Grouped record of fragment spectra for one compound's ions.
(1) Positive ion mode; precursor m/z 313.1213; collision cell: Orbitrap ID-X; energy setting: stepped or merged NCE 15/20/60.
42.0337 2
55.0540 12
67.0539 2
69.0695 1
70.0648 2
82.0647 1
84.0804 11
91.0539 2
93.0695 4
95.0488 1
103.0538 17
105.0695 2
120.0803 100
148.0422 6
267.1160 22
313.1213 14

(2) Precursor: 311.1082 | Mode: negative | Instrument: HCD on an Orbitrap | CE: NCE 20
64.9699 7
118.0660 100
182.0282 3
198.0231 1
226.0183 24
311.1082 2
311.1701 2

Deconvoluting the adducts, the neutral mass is 312.1140 from 313.1213 as [M+H]+; 312.1155 from 311.1082 as [M-H]-.
formula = C14H20N2O4S
fragments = from the [M+H]+ precursor, 267.1160 C13H19N2O2S+; 120.0803 C8H10N+; 103.0538 C8H7+; 84.0804 C5H10N+; 55.0540 C4H7+
smiles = CC1CCCN1S(=O)(=O)NC(Cc1ccccc1)C(=O)O
name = (2R)-2-{[(2-methylpyrrolidin-1-yl)sulfonyl]amino}-3-phenylpropanoic acid
